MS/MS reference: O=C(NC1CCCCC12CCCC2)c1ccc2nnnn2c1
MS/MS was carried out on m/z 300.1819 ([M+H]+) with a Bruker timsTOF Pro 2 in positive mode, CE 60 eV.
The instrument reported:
77.039 602 C6H5+
78.036 401 C5H4N+
79.055 645 C6H7+
80.050 285 C5H6N+
81.070 218 C6H9+
91.055 522 C7H7+
92.037 290
93.045 817
93.070 387 C7H9+
95.061 232
95.086 249 C7H11+
105.070 136 C8H9+
107.061 544
116.050 376
121.040 999
121.076 121
CCS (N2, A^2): 181.2
